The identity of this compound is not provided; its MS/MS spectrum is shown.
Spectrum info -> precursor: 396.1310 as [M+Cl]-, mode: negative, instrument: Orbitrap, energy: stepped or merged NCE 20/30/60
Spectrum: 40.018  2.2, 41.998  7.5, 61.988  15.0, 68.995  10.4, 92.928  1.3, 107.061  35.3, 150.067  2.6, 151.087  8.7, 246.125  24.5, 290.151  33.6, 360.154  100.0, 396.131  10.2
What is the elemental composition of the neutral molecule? C16H22F3N3O3
What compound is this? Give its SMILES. CC1Cc2c(C(=O)NC3CCC(O)(C(F)(F)F)CC3)n[nH]c2C(C)O1
